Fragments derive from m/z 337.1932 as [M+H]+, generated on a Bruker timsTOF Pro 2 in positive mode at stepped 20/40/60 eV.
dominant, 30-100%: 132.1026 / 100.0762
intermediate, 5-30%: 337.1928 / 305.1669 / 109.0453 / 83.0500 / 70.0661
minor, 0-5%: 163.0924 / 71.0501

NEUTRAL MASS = 336.1849
PRECURSOR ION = C18H26FN2O3+
FRAGMENTS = 132.1026 C6H14NO2+; 109.0453 C7H6F+; 100.0762 C5H10NO+; 83.0500 C5H7O+; 70.0661 C4H8N+
DIAGNOSTIC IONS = 109.0453 = fluorobenzyl
FORMULA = C18H25FN2O3
RDBE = 7
GROUPS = methoxy, urea, benzene ring, aryl fluoride
SMILES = COC1CCOCC1NC(=O)NCC1(c2ccc(F)cc2)CCC1
